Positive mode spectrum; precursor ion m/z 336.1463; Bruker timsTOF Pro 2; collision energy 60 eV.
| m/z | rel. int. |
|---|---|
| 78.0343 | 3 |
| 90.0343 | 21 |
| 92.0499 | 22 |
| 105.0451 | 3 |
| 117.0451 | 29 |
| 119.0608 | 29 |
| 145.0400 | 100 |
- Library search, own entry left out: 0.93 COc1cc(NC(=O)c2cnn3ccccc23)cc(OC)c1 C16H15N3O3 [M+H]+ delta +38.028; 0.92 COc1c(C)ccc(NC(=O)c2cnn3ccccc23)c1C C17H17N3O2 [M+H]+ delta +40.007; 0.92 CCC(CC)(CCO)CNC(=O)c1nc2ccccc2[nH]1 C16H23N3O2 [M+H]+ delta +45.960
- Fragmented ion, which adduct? [M+H]+
- What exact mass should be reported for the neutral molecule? 335.1382
- Neutral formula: C18H17N5O2
- Which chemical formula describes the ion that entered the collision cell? C18H18N5O2+
- Which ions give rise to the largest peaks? 145.0400 C8H5N2O+; 119.0608 C7H7N2+; 117.0451 C7H5N2+; 92.0499 C6H6N+; 90.0343 C6H4N+
- Annotated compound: N-[3-(furan-2-yl)-1-(propan-2-yl)-1H-pyrazol-5-yl]pyrazolo[1,5-a]pyridine-3-carboxamide
- Top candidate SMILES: CC(C)n1nc(-c2ccco2)cc1NC(=O)c1cnn2ccccc12
